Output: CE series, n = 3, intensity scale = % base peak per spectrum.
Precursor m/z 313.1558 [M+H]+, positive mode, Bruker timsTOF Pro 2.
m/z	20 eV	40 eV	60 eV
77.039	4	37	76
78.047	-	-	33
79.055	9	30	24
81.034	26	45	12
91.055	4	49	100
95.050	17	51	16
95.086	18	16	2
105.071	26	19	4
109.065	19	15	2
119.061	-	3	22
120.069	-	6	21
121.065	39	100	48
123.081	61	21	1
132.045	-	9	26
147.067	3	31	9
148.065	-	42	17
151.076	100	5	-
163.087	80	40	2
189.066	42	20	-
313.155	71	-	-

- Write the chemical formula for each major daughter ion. 189.066 C10H9N2O2+, 163.087 C9H11N2O+, 148.065 C8H8N2O+, 147.067 C9H9NO+, 123.081 C8H11O+, 121.065 C8H9O+, 120.069 C7H8N2+, 119.061 C7H7N2+
- Elemental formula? C18H20N2O3
- In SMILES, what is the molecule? COc1cccc(Cc2noc(C34CC3COC43CCC3)n2)c1
